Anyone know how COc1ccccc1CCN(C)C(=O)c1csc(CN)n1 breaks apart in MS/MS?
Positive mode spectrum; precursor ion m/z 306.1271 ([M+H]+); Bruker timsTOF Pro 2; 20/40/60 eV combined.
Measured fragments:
77.040 10 C6H5+
79.055 10 C6H7+
91.055 11 C7H7+
103.055 11 C8H7+
105.071 29 C8H9+
111.986 13 C4H2NOS+
121.066 12 C8H9O+
135.081 100 C9H11O+
141.012 6 C5H5N2OS+
246.059 12 C13H12NO2S+
289.101 6 C15H17N2O2S+
306.128 24 C15H20N3O2S+
Ion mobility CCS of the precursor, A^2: 165.4
